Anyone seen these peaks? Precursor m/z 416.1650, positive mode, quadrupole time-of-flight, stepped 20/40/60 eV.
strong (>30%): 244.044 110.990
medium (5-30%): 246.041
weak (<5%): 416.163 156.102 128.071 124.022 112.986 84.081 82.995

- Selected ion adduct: [M+H]+
- Which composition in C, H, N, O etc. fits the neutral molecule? C21H25N3O4S
- SMILES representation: CCOC(=O)N1CCC(NC(=O)c2ccccc2N(C)C(=O)c2cccs2)CC1
